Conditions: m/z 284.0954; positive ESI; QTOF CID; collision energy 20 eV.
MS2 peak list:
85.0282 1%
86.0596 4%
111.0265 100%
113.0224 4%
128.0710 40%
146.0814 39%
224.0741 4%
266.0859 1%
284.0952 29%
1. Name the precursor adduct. [M+H]+
2. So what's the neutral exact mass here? 283.0878
3. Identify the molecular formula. C13H17NO4S
4. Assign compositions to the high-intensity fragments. 224.0741 C11H14NO2S+, 146.0814 C6H12NO3+, 128.0710 C6H10NO2+, 113.0224 C5H5O3+, 111.0265 C6H7S+
5. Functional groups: carboxylic acid, amide, morpholine, thiophene
6. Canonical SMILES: CC(C(=O)N1CCOC(CC(=O)O)C1)c1cccs1
7. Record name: 2-{4-[2-(thiophen-2-yl)propanoyl]morpholin-2-yl}acetic acid
